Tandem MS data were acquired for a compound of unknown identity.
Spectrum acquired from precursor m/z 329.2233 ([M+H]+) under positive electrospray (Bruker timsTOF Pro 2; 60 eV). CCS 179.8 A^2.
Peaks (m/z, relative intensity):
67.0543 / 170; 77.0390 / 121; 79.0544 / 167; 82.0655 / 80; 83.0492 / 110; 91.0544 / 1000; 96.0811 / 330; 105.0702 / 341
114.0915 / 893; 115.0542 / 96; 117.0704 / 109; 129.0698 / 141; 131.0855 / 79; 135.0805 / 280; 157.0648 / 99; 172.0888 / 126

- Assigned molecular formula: C20H28N2O2
- Identify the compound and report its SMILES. O=C(NCC1CCCCC1c1ccccc1)N1CC2COCC2C1
